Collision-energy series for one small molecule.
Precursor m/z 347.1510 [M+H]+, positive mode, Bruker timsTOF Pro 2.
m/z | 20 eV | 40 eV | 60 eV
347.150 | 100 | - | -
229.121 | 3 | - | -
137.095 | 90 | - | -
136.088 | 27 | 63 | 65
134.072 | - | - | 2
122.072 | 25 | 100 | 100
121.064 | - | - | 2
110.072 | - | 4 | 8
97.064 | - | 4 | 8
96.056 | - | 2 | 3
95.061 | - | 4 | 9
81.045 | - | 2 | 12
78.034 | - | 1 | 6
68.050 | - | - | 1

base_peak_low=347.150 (C20H19N4O2+); base_peak_high=122.072 (C6H8N3+)
Best-fit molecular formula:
C20H18N4O2
Output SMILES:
Cc1nnc(COc2ccc(Oc3ccc(C#N)cc3)cc2)n1C1CC1
